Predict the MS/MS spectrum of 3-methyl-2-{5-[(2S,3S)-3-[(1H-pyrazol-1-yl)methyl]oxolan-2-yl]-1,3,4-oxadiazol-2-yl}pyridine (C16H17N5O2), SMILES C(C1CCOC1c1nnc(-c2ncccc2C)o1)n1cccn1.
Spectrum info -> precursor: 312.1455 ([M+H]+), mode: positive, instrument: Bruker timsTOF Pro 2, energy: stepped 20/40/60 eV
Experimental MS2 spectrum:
abundant (30-100%): 83.0498 [C5H7O+] / 244.1084 [C13H14N3O2+] / 312.1458 [C16H18N5O2+] | less abundant (5-30%): 108.0451 [C6H6NO+] / 119.0609 [C7H7N2+] / 151.0871 [C8H11N2O+] / 214.0984 [C12H12N3O+] | low abundance (0-5%): 81.0458 [C4H5N2+] / 92.0500 [C6H6N+] / 146.0715 [C8H8N3+] / 176.0829 [C9H10N3O+]
